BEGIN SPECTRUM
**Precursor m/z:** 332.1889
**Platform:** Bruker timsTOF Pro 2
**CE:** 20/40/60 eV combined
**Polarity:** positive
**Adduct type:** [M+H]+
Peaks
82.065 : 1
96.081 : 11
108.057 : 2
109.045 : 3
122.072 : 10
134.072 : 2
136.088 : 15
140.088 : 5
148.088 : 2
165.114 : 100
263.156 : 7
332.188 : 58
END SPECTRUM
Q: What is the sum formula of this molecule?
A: C17H22FN5O
Q: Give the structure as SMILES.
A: CN(Cc1ccccc1F)C(=O)CN1CCCCC1c1nc[nH]n1
Q: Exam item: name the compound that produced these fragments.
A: N-[(2-fluorophenyl)methyl]-N-methyl-2-[2-(1H-1,2,4-triazol-3-yl)piperidin-1-yl]acetamide
